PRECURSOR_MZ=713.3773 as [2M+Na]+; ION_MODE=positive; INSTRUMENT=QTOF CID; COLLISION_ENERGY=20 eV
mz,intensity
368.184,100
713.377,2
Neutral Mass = 345.1940
Formula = C20H27NO4
Fragments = 368.184 C20H27NNaO4+
